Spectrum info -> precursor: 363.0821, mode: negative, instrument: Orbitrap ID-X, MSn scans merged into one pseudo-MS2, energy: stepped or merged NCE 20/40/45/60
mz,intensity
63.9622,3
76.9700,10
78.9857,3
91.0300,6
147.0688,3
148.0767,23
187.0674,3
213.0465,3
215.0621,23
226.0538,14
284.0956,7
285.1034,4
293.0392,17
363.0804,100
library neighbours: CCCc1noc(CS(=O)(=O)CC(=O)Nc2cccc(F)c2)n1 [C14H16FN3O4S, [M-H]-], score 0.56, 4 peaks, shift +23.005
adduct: [M-H]-
formula: C17H17FN2O4S
fragments: 226.0538 C10H12NO3S-; 215.0621 C12H8FN2O-; 148.0767 C9H10NO-
smiles: CC1(C)Oc2cc(NS(C)(=O)=O)ccc2N(c2ccc(F)cc2)C1=O
